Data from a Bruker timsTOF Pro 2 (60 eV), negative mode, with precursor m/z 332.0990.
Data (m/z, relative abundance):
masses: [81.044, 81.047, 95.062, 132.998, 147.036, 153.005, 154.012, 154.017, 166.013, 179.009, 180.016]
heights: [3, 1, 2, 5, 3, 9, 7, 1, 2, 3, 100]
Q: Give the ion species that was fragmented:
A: [M-H]-
Q: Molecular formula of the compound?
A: C15H16FN5OS
Q: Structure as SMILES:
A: Cc1cc2sc(NC(=O)N(C)Cc3cnn(C)c3)nc2cc1F
